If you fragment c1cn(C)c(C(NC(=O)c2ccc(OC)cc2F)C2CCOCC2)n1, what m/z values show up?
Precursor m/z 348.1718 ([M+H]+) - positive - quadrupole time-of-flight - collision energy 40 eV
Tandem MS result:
179.1187=38; 161.1080=28; 153.0357=32 (C8H6FO2+); 151.1238=7; 149.1081=100; 147.0929=8; 134.0846=4; 133.0768=4; 96.0695=9 (C5H8N2+); 95.0613=10
